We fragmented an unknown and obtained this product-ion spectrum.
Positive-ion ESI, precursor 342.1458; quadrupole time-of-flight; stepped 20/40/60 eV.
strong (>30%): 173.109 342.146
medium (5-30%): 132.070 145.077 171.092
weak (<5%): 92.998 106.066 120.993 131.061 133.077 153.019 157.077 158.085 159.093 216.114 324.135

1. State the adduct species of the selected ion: [M+H]+
2. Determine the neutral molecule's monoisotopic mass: 341.1376
3. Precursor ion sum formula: C18H20N3O4+
4. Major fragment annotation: 324.135 C18H18N3O3+; 173.109 C11H13N2+; 171.092 C11H11N2+; 153.019 C7H5O4+; 145.077 C9H9N2+; 133.077 C8H9N2+; 132.070 C8H8N2+; 131.061 C8H7N2+
5. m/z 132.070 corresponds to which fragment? C8H8N2+
6. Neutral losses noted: H2O (water) to 324.135
7. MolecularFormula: C18H19N3O4
8. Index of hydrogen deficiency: 11
9. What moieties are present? ester, amide, methoxy, benzene ring, furan, imidazole
10. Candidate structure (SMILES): COC(=O)c1coc(C(=O)NCCCc2nc3ccccc3n2C)c1
